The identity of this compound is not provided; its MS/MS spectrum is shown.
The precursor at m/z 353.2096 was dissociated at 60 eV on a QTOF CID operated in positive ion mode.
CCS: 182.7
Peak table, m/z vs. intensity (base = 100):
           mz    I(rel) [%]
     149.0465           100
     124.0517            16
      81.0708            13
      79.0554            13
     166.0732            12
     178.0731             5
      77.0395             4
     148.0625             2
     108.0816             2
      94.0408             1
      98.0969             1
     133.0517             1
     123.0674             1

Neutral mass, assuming [M+H]+: 353.2096 - 1.0073 = 352.2023 Da.
Taking C19H24N6O from the 35 candidates at 10 ppm (+3.3 ppm error, RDBE 11).
Assign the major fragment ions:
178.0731 C7H8N5O+, loss of C12H17N
166.0732 C6H8N5O+, loss of C13H17N
149.0465 C6H5N4O+, loss of C13H20N2
81.0708 C6H9+, loss of C13H16N6O
79.0554 C6H7+, loss of C13H18N6O
77.0395 C6H5+, loss of C13H20N6O; phenyl
Assign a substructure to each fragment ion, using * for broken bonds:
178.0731 *CNc1nc2c(cnn2C)c(=O)[nH]1
166.0732 *Nc1nc2c(cnn2C)c(=O)[nH]1
149.0465 *c1nc2c(cnn2C)c(=O)[nH]1
81.0708 *CC1(*)CCCC1
Result: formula C19H24N6O, SMILES c1cccc(C)c1NC1(CNc2nc3c(cnn3C)c(=O)[nH]2)CCCC1
